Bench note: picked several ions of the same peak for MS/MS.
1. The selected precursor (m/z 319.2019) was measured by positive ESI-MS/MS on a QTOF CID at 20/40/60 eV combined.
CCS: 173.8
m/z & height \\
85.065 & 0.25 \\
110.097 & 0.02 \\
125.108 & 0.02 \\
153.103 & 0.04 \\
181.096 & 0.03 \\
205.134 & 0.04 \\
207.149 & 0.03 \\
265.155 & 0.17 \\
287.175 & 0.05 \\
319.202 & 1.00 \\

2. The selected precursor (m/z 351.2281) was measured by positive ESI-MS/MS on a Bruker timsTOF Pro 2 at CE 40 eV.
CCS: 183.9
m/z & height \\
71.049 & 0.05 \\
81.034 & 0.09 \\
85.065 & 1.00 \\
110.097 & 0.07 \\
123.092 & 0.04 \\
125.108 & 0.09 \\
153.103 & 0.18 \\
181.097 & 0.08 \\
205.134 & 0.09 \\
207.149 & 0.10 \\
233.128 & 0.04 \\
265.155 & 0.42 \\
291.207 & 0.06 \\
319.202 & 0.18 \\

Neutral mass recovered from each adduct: 350.2208 from 319.2019 as [M+H-CH3OH]+, 350.2208 from 351.2281 as [M+H]+.
Composition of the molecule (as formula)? C19H30N2O4. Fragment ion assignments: from the [M+H]+ precursor, 319.202 C18H27N2O3+, 265.155 C14H21N2O3+, 207.149 C12H19N2O+, 153.103 C8H13N2O+, 85.065 C5H9O+. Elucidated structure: COC(C(=O)N1CC2CCCN(C(=O)C(OC)C3CC3)C2C1)C1CC1.
